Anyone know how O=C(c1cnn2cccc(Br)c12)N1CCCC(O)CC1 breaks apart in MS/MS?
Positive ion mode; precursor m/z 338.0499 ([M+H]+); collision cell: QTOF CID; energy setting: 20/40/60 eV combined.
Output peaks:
222.951 100 C8H4BrN2O+
116.037 10 C7H4N2+
338.050 9 C14H17BrN3O2+
194.956 8 C7H4BrN2+
144.032 4 C8H4N2O+
98.097 3 C6H12N+
CCS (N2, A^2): 163.6
